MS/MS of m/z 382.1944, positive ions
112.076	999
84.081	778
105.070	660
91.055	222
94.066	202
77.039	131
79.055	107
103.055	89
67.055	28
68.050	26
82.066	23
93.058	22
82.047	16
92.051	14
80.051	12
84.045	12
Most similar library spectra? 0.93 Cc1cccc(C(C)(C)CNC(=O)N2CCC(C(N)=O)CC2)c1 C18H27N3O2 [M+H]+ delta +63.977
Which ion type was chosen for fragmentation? [M+H]+
What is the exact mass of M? 381.1864
Candidate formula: C19H25F2N3O3
DBE: 8
What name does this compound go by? N-(2,2-difluoroethyl)-2-{[1-(3-phenylpropanoyl)piperidin-4-yl]formamido}acetamide
Translate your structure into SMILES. O=C(CNC(=O)C1CCN(C(=O)CCc2ccccc2)CC1)NCC(F)F
MS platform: Bruker timsTOF Pro 2
Energy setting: 60 eV
Collision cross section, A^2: 186.0
